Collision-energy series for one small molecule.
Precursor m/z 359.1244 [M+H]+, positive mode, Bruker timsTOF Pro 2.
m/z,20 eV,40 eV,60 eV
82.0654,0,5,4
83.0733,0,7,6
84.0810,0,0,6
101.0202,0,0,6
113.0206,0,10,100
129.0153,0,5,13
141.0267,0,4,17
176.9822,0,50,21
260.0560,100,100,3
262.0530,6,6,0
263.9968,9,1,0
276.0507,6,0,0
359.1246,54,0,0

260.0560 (C11H12F2NO2S+) rules the low-energy spectrum, and 113.0206 (C6H3F2+) rules the high-energy one.
Label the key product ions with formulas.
260.0560 C11H12F2NO2S+; 176.9822 C6H3F2O2S+; 113.0206 C6H3F2+
Neutral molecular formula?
C16H20F2N2O3S
2D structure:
O=C(C1CCCCN1S(=O)(=O)c1cc(F)ccc1F)N1CCCC1
